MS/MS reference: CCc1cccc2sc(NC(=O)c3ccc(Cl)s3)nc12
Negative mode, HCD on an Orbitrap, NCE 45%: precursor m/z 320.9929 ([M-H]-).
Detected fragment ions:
'80.9798': 30
'116.9564': 100
'177.0483': 19
'320.9918': 6
